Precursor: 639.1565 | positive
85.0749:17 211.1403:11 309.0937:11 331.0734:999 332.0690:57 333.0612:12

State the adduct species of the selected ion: [2M+Na]+. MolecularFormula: C14H16N2O4S. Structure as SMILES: o1ccc2cccc(S(=O)(=O)NC3CCC(=O)NC3C)c12. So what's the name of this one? N-(2-methyl-6-oxopiperidin-3-yl)-1-benzofuran-7-sulfonamide. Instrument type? Bruker timsTOF Pro 2. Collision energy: 20/40/60 eV combined. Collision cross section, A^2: 231.9.
